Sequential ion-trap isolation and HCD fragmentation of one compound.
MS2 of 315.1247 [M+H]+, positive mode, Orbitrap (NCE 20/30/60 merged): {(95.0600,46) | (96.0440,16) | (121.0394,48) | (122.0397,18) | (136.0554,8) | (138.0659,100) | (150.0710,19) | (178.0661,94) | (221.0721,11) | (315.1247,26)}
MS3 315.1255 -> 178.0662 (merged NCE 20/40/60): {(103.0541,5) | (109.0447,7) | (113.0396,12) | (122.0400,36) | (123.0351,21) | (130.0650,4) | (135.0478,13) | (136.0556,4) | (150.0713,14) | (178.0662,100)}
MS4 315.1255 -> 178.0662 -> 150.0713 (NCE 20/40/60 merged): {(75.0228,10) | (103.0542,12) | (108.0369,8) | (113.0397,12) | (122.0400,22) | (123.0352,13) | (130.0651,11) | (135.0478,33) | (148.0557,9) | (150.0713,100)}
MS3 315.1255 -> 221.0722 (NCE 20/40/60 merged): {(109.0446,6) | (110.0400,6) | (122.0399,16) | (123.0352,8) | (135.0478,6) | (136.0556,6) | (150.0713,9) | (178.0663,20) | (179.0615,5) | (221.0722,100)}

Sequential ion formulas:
C16H16FN4O2+ -(C6H7N3O)-> C10H9FNO+ -(CO)-> C9H9FN+
C16H16FN4O2+ -(C5H6N2)-> C11H10FN2O2+
Composition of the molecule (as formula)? C16H15FN4O2
Elucidated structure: O=C(Nc1ccccn1)NC1CC(=O)N(c2ccc(F)cc2)C1
